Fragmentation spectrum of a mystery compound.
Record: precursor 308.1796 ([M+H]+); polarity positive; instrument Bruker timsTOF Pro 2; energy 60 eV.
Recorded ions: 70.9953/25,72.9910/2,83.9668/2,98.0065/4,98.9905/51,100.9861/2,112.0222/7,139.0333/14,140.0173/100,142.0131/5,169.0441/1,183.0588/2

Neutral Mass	307.1718
Fragments	140.0173 C6H6NOS+; 139.0333 C6H7N2S+; 112.0222 C5H6NS+; 98.0065 C4H4NS+
Formula	C16H25N3OS
Rdbe	6
Smiles	C1CCC(N2CCCN(C(=O)c3nc(C)sc3C)CC2)C1
